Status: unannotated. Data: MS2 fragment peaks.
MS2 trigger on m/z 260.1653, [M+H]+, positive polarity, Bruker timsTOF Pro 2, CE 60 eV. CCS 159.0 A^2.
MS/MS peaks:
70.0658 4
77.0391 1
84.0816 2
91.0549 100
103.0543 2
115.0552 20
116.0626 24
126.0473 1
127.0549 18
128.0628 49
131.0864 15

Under [M+H]+, neutral M equals 260.1653 - 1.0073 = 259.1580 Da.
Candidates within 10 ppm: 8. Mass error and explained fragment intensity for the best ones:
C9H21N7S +0.4 ppm, 45%
C16H21NO2 +3.1 ppm, 100%
C6H19F2N7O2 +4.6 ppm, 50%
C11H22ClN5 +6.4 ppm, 2%
C9H18FN7O +9.0 ppm, 91%
C16H21NO2 was retained as the molecular formula: +3.1 ppm, RDBE 7, best fragment agreement.
Explaining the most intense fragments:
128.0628 C10H8+, loss of C6H14NO2
127.0549 C10H7+, loss of C6H15NO2
116.0626 C9H8+, loss of C7H14NO2
115.0552 C9H7+, loss of C7H15NO2
91.0549 C7H7+, loss of C9H15NO2; benzyl/tropylium
Proposed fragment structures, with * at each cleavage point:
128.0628 *C1(*)CCc2ccccc2C1
127.0549 *C1(*)CCc2ccccc2C1
116.0626 *CCc1ccccc1C*
115.0552 *CCc1ccccc1C*
Formula C16H21NO2 - structure C=CCCCNC(=O)C1(O)CCc2ccccc2C1.
